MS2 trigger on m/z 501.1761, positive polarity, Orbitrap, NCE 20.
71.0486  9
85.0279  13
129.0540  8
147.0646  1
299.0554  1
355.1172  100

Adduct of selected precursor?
[M+H]+
What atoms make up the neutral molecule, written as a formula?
C26H28O10
Identify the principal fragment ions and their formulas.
355.1172 C20H19O6+; 129.0540 C6H9O3+; 85.0279 C4H5O2+; 71.0486 C4H7O+
State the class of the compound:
Phenylpropanoids and polyketides / Flavonoids
Identify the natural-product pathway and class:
Shikimates and Phenylpropanoids > Flavonoids
Give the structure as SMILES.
CC(C)=CCc1c(O)cc(O)c2c(=O)c(OC3OC(C)C(O)C(O)C3O)c(-c3ccc(O)cc3)oc12
Identified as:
Baohuoside II
Family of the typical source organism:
Berberidaceae
